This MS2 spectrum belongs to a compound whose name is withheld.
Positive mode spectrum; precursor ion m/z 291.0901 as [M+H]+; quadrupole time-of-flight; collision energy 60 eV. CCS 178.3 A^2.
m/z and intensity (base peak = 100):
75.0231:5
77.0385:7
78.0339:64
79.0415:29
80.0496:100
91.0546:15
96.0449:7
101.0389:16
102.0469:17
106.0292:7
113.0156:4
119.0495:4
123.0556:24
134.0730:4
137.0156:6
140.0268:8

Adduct [M+H]+ -> M = 291.0901 - 1.0073 = 290.0828 Da
50 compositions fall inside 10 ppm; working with C15H15ClN2O2 (+2.1 ppm; RDBE 9).
What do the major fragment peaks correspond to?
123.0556 C6H7N2O+, loss of C9H9ClO
102.0469 C8H6+, loss of C7H10ClN2O2
80.0496 C5H6N+, loss of C10H10ClNO2
79.0415 C5H5N+, loss of C10H11ClNO2
78.0339 C5H4N+, loss of C10H12ClNO2
These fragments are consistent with N-[1-(4-chlorophenyl)-2-methoxyethyl]pyridine-3-carboxamide, C15H15ClN2O2 (COCC(NC(=O)c1cccnc1)c1ccc(Cl)cc1).
